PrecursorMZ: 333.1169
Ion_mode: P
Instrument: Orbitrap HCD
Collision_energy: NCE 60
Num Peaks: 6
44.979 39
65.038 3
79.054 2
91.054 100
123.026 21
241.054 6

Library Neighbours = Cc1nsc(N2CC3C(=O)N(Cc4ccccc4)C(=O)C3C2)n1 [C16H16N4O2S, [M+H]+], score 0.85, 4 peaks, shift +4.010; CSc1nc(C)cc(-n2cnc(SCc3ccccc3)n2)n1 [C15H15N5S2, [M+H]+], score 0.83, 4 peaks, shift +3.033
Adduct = [M+H]+
Formula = C19H16N4S
Smiles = c1cccc(Cn2ncc3c(c(-c4ccccc4)nn3C)c2=S)c1
